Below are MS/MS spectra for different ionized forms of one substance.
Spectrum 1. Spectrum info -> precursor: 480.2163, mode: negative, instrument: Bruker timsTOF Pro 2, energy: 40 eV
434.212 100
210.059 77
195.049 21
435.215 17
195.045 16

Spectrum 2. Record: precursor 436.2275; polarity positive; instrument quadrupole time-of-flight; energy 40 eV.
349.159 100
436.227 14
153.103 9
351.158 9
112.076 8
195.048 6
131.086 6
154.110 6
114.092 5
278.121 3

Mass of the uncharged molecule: 435.2181 from 480.2163 as [M+HCOO]-, 435.2202 from 436.2275 as [M+H]+.
FORMULA	C22H33N3O4S
FRAGMENTS	from the [M+HCOO]- precursor, 434.212 C22H32N3O4S-; 210.059 C10H12NO2S-; 195.049 C10H11O2S-
SMILES	O=C(NCCN1CCOCC1)C1CCN(S(=O)(=O)c2ccc3c(c2)CCCC3)CC1
